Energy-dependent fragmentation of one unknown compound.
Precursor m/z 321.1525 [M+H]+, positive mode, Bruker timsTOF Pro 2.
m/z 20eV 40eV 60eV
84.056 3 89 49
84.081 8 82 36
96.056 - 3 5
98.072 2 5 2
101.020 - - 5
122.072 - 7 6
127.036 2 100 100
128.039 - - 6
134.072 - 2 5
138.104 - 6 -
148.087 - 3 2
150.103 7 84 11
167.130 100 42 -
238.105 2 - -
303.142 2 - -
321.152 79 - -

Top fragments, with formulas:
127.036 C7H5F2+; 84.081 C5H10N+; 84.056 C3H6N3+
Which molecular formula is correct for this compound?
C16H18F2N4O
Candidate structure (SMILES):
N1(C(=O)Cc2c(F)cccc2F)CCCCC1c1n[nH]c(C)n1
